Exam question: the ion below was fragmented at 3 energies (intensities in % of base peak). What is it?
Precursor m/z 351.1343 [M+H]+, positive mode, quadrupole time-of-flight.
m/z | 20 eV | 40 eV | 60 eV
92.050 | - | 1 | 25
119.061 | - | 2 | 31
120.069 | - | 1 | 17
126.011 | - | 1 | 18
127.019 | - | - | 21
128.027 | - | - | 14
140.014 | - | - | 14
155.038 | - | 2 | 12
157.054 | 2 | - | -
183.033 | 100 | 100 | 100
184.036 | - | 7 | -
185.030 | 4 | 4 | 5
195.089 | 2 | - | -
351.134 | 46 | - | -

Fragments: 183.033 C8H8ClN2O+, 155.038 C7H8ClN2+, 126.011 C6H5ClN+, 120.069 C7H8N2+, 119.061 C7H7N2+, 92.050 C6H6N+
Formula: C15H19ClN6O2
Smiles: CN(C)c1ncc(C(=O)NCC2CCC(c3ncn[nH]3)O2)cc1Cl
